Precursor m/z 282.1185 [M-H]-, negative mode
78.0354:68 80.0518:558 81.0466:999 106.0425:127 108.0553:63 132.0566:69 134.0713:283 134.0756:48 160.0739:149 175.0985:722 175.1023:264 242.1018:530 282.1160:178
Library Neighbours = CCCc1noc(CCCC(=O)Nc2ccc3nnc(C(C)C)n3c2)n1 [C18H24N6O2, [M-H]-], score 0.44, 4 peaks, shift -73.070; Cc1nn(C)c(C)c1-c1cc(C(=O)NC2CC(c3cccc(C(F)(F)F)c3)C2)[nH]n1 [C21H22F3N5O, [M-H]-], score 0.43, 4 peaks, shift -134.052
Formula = C12H15F2N5O
Fragments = 175.0985 C9H11N4-, 134.0713 C7H8N3-, 132.0566 C7H6N3-, 108.0553 C5H6N3-, 78.0354 C5H4N-
Smiles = Cc1nn(C)c(-n2ccnc2C)c1C(=O)NCC(F)F
Name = N-(2,2-difluoroethyl)-1,3-dimethyl-5-(2-methyl-1H-imidazol-1-yl)-1H-pyrazole-4-carboxamide
Instrument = Bruker timsTOF Pro 2
Collision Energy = stepped 20/40/60 eV
Ccs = 161.4
